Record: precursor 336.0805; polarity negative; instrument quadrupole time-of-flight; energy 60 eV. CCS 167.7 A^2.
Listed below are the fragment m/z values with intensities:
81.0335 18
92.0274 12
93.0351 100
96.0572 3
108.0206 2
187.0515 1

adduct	[M-H]-
formula	C15H13F2N3O4
precursor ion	C15H12F2N3O4-
fragments	96.0572 C4H6N3-, 93.0351 C6H5O-
smiles	O=C(O)Cn1ccc(NC(=O)c2ccc(OC3CC3(F)F)cc2)n1
